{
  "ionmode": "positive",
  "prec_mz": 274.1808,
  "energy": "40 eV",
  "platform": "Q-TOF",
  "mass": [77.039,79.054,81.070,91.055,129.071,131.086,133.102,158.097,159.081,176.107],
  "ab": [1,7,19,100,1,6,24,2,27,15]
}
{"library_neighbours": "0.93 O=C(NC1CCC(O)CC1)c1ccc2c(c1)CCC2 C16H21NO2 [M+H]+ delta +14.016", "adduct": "[M+H]+", "neutral_mass": "273.1729", "formula": "C17H23NO2", "fragments": "176.107 C11H14NO+; 159.081 C11H11O+; 133.102 C10H13+; 131.086 C10H11+; 91.055 C7H7+; 81.070 C6H9+; 79.054 C6H7+", "groups": "amide; alcohol; benzene ring", "smiles": "O=C(NC1CCC(O)CC1)c1ccc2c(c1)CCCC2"}
